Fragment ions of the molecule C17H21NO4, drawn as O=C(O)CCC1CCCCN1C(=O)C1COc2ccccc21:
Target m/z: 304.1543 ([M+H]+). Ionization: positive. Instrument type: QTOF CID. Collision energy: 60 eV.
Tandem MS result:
mz=79.0549 int=21
mz=81.0706 int=33
mz=84.0451 int=52
mz=91.0548 int=1000
mz=95.0862 int=25
mz=119.0496 int=115
mz=138.0916 int=44
mz=140.1077 int=468
